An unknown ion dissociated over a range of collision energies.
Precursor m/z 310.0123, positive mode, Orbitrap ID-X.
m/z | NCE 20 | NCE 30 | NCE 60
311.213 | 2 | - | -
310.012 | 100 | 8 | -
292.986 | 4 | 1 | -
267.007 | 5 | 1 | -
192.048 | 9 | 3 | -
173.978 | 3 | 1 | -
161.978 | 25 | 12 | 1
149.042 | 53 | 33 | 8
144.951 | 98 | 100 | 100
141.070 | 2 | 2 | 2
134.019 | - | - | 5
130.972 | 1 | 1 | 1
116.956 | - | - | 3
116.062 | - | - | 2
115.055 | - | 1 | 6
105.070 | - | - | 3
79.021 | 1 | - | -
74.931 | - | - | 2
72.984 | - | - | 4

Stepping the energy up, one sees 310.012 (C14H13ClNOS2+) lose its lead to 144.951 (C5H2ClOS+).
What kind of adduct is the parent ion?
[M+H-H2O]+
Suggest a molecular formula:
C14H14ClNO2S2
Which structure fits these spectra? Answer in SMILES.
C1(O)(CNC(=O)c2ccc(Cl)s2)CCCc2sccc21
